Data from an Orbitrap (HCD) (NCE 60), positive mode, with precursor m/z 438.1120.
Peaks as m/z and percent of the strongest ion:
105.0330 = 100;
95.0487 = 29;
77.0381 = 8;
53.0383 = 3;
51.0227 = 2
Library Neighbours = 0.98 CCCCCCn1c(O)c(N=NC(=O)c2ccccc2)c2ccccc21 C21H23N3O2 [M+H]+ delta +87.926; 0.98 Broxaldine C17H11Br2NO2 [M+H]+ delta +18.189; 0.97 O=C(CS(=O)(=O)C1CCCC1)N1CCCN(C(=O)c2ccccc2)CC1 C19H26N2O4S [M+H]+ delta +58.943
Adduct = [M+H]+
Formula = C22H19N3O5S
Smiles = COc1cc(NC2=NS(=O)(=O)c3ccccc32)c(OC)cc1NC(=O)c1ccccc1
